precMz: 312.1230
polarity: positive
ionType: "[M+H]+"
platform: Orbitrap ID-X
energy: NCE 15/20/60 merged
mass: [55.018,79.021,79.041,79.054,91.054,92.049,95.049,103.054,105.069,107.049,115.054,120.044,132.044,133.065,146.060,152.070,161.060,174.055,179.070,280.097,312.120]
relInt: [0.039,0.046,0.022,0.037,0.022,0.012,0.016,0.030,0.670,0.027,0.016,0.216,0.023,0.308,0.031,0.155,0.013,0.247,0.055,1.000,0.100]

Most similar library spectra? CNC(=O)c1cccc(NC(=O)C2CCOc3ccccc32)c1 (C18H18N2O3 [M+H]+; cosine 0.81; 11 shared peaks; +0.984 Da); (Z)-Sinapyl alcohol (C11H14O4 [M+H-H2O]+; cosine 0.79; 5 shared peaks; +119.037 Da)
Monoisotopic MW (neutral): 311.1158
Q: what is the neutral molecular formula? C18H17NO4
SMILES: COC(=O)c1ccccc1NC(=O)C1COc2ccccc2C1
